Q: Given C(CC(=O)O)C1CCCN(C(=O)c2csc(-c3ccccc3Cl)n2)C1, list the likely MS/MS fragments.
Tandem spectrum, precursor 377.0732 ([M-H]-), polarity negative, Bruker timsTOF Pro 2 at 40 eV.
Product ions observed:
156.1040:7 193.9843:59 196.0805:100 197.0881:4 215.0943:2 240.0698:3
Ion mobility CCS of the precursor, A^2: 198.5
